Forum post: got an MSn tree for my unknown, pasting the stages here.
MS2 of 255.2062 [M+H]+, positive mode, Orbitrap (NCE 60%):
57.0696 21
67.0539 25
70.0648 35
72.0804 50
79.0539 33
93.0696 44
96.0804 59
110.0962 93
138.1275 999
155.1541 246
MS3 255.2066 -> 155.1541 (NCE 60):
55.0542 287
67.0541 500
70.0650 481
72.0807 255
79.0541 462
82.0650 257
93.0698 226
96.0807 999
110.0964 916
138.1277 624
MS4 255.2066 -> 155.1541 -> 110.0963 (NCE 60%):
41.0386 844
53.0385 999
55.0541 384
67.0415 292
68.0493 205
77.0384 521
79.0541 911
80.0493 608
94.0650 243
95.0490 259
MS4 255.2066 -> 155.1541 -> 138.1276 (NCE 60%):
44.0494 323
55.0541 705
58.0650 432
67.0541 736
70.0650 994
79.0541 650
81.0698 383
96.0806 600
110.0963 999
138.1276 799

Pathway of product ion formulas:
C14H27N2O2+ -(C5H8O2)-> C9H19N2+ -(C2H7N)-> C7H12N+
C14H27N2O2+ -(C5H8O2)-> C9H19N2+ -(H3N)-> C9H16N+
From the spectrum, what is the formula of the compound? C14H26N2O2. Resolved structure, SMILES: CC(C)(C)OC(=O)N1CCCCC12CCCNC2.
